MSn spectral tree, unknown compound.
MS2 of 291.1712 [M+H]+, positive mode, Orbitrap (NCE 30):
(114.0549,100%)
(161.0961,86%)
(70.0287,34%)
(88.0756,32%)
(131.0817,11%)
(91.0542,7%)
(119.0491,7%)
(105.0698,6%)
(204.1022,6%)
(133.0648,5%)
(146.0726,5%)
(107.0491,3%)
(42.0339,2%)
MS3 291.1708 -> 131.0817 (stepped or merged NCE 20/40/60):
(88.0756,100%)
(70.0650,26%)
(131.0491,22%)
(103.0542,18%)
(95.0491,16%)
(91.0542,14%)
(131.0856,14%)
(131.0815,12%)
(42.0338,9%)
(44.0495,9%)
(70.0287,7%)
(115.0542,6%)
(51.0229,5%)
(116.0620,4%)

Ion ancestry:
C16H23N2O3+ -(C11H12O)-> C5H11N2O2+
Write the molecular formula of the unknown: C16H22N2O3. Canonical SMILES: COc1ccccc1C1(CNC(=O)N2CCOCC2)CC1.
